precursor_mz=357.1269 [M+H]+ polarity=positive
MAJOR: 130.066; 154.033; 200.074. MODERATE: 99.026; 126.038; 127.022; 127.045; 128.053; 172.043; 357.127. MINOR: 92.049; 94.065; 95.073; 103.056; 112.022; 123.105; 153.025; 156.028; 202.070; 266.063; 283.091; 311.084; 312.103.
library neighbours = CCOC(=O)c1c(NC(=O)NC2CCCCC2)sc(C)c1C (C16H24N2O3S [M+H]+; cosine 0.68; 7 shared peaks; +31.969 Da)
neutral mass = 356.1195
formula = C19H20N2O3S
precursor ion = C19H21N2O3S+
fragments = 200.074 C9H14NO2S+; 172.043 C7H10NO2S+; 154.033 C7H8NOS+; 130.066 C9H8N+; 128.053 C6H10NS+; 127.045 C6H9NS+; 127.022 C6H7OS+; 126.038 C6H8NS+
smiles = CCOC(=O)c1c(NC(=O)Cc2c[nH]c3ccccc23)sc(C)c1C
instrument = Bruker timsTOF Pro 2
collision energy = 20/40/60 eV combined
ccs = 202.8
